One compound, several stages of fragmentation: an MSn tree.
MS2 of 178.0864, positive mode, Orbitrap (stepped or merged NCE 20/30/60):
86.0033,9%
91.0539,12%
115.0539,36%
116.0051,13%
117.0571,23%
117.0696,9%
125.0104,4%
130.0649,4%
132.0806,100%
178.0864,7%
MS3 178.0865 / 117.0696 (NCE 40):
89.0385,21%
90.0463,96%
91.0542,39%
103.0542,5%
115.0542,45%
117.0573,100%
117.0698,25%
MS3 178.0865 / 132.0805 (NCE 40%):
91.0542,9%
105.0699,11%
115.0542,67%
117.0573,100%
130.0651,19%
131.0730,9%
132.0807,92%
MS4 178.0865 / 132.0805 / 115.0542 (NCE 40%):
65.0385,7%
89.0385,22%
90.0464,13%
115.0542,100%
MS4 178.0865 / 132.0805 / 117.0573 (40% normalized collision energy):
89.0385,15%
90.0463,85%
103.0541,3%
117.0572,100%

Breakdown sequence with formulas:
C10H12NO2+, minus CH3NO2 gives C9H9+
C10H12NO2+, minus CH2O2 gives C9H10N+, minus H3N gives C9H7+
C10H12NO2+, minus CH2O2 gives C9H10N+, minus CH3 gives C8H7N+
Question: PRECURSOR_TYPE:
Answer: [M+H]+
Question: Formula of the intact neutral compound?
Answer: C10H11NO2
Question: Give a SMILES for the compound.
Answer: NC1(C(=O)O)Cc2ccccc2C1
